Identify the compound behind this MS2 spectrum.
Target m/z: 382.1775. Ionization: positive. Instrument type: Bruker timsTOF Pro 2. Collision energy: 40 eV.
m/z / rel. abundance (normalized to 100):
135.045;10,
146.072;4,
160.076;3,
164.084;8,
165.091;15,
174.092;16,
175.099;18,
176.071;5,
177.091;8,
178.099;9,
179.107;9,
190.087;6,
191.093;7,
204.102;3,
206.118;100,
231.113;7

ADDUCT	[M+H]+
FORMULA	C21H23N3O4
SMILES	COc1ccc(-c2nc(CN3CCc4cc(OC)c(OC)cc4C3)no2)cc1
NAME	6,7-dimethoxy-2-{[5-(4-methoxyphenyl)-1,2,4-oxadiazol-3-yl]methyl}-1,2,3,4-tetrahydroisoquinoline
